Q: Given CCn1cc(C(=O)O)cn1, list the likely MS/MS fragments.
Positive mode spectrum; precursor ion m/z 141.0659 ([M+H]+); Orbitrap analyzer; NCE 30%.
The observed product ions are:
Intense at m/z 69.044 86.003 97.076.
Moderate at m/z 56.049 113.034 141.065.
